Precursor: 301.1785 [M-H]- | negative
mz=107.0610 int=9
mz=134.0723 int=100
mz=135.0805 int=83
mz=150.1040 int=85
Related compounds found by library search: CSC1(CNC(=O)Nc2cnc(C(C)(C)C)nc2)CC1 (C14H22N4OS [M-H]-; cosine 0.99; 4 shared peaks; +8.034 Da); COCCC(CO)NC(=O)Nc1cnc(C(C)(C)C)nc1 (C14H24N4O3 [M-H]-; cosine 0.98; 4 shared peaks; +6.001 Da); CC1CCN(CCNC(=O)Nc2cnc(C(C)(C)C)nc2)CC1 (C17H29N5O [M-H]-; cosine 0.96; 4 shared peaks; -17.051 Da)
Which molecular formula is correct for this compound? C15H22N6O
Precursor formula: C15H21N6O-
Fragment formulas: 150.1040 C8H12N3-; 134.0723 C7H8N3-; 107.0610 C6H7N2-
What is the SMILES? CC(NC(=O)Nc1cnc(C(C)(C)C)nc1)c1cnn(C)c1
Instrument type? Bruker timsTOF Pro 2
Energy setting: 60 eV
CCS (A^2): 185.2
